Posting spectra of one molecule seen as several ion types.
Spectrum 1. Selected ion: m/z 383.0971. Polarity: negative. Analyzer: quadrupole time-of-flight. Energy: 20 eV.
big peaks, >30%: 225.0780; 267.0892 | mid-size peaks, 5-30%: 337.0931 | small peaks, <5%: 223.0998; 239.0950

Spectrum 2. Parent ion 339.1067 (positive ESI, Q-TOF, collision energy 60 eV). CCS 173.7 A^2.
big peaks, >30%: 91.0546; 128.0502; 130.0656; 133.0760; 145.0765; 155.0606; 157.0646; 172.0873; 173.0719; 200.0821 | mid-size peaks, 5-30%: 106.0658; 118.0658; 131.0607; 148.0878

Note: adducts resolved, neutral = 338.0989 from 383.0971 as [M+HCOO]-, 338.0994 from 339.1067 as [M+H]+.
Question: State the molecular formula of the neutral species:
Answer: C15H13F3N4O2
Question: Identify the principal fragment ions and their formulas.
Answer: from the [M+HCOO]- precursor, 337.0931 C15H12F3N4O2-; 267.0892 C14H11N4O2-; 225.0780 C12H9N4O-
Question: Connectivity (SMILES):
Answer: Cc1ccccc1-n1ncc2c(=O)n(CC(O)C(F)(F)F)cnc21
